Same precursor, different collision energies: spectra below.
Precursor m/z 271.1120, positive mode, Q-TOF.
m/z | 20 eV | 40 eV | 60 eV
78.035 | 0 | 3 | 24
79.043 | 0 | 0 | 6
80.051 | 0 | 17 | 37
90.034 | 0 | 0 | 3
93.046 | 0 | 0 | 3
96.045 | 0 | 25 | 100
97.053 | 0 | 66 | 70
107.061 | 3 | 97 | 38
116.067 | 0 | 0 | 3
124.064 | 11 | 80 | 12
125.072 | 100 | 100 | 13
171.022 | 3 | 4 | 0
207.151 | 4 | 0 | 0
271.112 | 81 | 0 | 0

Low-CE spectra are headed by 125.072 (C6H9N2O+); high-CE spectra are headed by 96.045 (C5H6NO+).
Precursor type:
[M+H]+
Q: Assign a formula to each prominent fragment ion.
125.072 C6H9N2O+; 124.064 C6H8N2O+; 107.061 C6H7N2+; 96.045 C5H6NO+; 80.051 C5H6N+; 78.035 C5H4N+
Neutral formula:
C12H18N2O3S
Identify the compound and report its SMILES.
Cc1cc(NS(=O)(=O)CCC2(C)CC2)c[nH]c1=O
